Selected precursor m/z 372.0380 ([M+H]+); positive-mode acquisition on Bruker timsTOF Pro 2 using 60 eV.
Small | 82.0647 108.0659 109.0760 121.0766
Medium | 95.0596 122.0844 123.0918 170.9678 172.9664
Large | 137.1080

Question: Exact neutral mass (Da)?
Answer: 371.0303
Question: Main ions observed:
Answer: 170.9678 C6H6BrN+, 137.1080 C8H13N2+, 123.0918 C7H11N2+, 122.0844 C7H10N2+, 109.0760 C6H9N2+
Question: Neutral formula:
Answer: C14H18BrN3O2S
Question: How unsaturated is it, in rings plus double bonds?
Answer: 7
Question: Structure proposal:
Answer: CCc1nn(C)c(CC)c1S(=O)(=O)Nc1ccc(Br)cc1
